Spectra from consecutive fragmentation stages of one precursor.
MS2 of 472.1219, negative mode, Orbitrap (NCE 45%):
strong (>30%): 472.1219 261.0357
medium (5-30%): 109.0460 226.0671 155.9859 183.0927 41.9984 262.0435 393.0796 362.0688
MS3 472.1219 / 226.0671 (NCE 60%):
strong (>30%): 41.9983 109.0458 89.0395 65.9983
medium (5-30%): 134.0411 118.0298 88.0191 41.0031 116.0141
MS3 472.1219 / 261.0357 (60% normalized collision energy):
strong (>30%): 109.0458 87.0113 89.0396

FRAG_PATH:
C27H20ClFN3O2-, minus C13H11ClN2O gives C14H9FNO-
Adduct: [M-H]-
Formula: C27H21ClFN3O2
Smiles: Cc1ccc(F)cc1C(=O)Nc1ccc(C(=O)N2Cc3cccn3Cc3ccccc32)c(Cl)c1
Name: Lixivaptan
